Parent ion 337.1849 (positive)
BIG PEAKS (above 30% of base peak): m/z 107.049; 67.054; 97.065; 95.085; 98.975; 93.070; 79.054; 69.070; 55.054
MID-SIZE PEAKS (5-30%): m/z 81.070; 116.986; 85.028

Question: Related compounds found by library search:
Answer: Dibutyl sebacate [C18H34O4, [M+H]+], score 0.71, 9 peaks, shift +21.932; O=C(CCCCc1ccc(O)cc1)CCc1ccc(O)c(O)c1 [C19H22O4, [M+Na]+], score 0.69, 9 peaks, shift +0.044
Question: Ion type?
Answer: [M+H]+
Question: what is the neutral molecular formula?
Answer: C15H28O8
Question: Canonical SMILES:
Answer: C=CC(CO)C(CCO)CCOC1OC(CO)C(O)C(O)C1O
Question: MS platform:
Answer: Orbitrap ID-X
Question: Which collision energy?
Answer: NCE 60%
